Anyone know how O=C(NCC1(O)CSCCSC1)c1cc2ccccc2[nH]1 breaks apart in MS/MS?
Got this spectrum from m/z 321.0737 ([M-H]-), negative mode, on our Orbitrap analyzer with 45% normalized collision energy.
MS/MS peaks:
<mass_to_charge>41.9980 58.9955 73.0111 98.0241 116.0499 159.0555 173.0712 185.0711 197.0711 198.0425 209.0710 213.0659 215.0815 227.0816 243.0588 261.0691</mass_to_charge>
<i>11 53 10 6 56 23 14 37 100 19 44 26 63 32 25 6</i>
<label>"CNO-" "C2H3S-" "C3H5S-" "C4H4NO2-" "C8H6N-" "C9H7N2O-" "C10H9N2O-" "C11H9N2O-" "C12H9N2O-" "" "C13H9N2O-" "C12H9N2O2-" "C12H11N2O2-" "C13H11N2O2-" "C13H11N2OS-" "C13H13N2O2S-"</label>
